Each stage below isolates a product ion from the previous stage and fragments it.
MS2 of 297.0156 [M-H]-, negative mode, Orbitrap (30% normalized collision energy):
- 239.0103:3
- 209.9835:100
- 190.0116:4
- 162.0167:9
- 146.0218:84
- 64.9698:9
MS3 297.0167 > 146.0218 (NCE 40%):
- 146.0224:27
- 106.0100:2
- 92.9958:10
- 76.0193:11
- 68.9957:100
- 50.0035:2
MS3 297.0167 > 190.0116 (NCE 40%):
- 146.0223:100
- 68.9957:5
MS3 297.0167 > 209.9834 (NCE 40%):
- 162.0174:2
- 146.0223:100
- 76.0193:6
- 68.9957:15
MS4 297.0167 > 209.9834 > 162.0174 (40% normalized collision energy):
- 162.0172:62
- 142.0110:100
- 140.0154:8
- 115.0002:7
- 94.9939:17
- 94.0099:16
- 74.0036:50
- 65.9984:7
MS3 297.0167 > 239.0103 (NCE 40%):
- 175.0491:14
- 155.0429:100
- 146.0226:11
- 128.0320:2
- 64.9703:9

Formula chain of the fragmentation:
C9H8F3N2O4S- -(C3H5NO4S)-> C6H3F3N-
C9H8F3N2O4S- -(C2H2O2)-> C7H6F3N2O2S-
{"formula": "C9H9F3N2O4S", "smiles": "CN(CC(=O)O)S(=O)(=O)c1ccc(C(F)(F)F)nc1"}
